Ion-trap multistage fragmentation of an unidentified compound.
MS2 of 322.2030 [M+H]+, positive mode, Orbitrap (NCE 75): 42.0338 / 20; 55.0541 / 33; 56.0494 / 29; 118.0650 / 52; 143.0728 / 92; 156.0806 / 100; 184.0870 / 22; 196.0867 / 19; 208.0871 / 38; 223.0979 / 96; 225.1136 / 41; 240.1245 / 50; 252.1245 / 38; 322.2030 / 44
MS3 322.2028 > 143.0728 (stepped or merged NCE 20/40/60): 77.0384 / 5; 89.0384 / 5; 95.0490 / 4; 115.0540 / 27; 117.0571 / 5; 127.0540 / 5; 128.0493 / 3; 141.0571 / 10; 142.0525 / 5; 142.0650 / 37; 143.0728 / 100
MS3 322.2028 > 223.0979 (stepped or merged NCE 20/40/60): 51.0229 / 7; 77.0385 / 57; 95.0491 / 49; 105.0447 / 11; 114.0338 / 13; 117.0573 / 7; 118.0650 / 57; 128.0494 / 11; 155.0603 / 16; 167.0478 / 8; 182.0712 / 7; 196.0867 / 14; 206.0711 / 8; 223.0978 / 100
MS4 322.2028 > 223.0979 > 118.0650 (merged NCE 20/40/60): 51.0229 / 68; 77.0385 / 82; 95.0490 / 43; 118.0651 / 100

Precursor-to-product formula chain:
C19H24N5+ -(C6H13N)-> C13H11N4+
FORMULA	C19H23N5
SMILES	Cc1nnc(N2CCC(C)CC2)c2nn(-c3ccccc3)c(C)c12
